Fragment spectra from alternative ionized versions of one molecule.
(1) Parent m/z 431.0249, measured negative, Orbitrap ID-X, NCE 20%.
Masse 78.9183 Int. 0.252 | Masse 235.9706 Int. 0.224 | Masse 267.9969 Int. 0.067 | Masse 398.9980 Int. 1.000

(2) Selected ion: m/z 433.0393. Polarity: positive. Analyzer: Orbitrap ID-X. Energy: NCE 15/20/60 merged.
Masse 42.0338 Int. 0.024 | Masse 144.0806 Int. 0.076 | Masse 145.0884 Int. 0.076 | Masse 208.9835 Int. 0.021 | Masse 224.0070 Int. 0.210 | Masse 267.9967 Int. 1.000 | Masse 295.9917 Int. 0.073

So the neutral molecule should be 432.0322 from 431.0249 as [M-H]-, 432.0320 from 433.0393 as [M+H]+.
Formula: C19H17BrN2O5. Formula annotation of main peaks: from the [M+H]+ precursor, 295.9917 C12H11BrNO3+, 267.9967 C11H11BrNO2+, 224.0070 C10H11BrN+, 145.0884 C10H11N+, 144.0806 C10H10N+. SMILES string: c12cc(NC(=O)C3c4cc(Br)ccc4CCN3C(=O)OC)ccc1OCO2.
